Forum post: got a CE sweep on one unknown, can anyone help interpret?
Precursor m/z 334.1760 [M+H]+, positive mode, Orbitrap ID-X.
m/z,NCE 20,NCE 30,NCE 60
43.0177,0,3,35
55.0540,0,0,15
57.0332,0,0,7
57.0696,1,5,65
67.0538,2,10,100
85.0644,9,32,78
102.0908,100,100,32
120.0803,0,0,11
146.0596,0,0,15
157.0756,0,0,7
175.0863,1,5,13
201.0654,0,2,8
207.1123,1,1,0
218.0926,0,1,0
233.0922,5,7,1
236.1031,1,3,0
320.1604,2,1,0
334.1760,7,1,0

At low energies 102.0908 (C5H12NO+) dominates the spectrum; 67.0538 (C5H7+) does so at high energies.
Top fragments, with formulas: 175.0863 C10H11N2O+; 146.0596 C9H8NO+; 120.0803 C8H10N+; 102.0908 C5H12NO+; 85.0644 C5H9O+; 67.0538 C5H7+; 57.0696 C4H9+; 55.0540 C4H7+. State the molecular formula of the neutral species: C17H23N3O4. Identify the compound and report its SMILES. COC(=O)N1CCc2ccc(NC(=O)NC3CCOCC3)cc2C1.
